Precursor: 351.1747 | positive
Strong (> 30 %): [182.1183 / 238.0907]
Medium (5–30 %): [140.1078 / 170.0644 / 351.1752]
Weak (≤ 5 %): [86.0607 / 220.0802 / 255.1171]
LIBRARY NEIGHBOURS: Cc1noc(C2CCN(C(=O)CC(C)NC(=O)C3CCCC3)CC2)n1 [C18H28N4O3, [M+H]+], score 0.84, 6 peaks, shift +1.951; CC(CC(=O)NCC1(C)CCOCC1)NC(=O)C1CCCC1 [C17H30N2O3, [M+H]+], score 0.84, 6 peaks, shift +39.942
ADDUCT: [M+H]+
NEUTRAL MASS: 350.1664
FORMULA: C18H26N2O3S
SMILES: O=C(CC(C)NC(=O)C1CCCC1)N1CCOC(c2cccs2)C1
INSTRUMENT: Bruker timsTOF Pro 2
COLLISION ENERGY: 20 eV
CCS: 187.7
